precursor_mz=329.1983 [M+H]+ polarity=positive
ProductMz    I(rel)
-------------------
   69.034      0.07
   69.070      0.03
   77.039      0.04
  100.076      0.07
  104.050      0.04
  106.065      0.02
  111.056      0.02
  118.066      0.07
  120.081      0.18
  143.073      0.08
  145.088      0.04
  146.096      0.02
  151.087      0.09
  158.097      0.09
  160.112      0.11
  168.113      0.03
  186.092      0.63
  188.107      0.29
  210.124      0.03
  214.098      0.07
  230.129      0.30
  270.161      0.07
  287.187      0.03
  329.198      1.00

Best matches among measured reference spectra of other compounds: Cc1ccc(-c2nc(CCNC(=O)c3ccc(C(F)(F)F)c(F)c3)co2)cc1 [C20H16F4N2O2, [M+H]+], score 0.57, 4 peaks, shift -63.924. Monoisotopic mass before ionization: 328.1899. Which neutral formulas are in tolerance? C18H24N4O2 (+3.3 ppm), C10H29ClN8S (-4.3 ppm), C15H28N4O2S (-6.9 ppm), C17H28O6 (+7.4 ppm); 27 CHNOPSFCl formulas within 10 ppm. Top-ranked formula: C18H24N4O2. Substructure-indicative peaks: 77.039 = phenyl. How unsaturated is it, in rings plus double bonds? 9. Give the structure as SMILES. CC(=O)NC(C)(C)c1noc(C2CCN(c3ccccc3)C2C)n1. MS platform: Bruker timsTOF Pro 2. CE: stepped 20/40/60 eV. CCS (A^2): 173.8.
